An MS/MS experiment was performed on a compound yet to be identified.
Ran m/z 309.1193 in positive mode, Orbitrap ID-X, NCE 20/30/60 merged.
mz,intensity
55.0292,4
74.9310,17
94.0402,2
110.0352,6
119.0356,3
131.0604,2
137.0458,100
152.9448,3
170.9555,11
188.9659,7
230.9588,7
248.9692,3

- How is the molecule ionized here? [M+H]+
- Predicted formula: C13H16N4O5
- Structure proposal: CC1(C)OC2C(CO)OC(n3cnc4c(=O)nc[nH]c43)C2O1
- Identify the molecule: 2',3'-O-Isopropylideneinosine
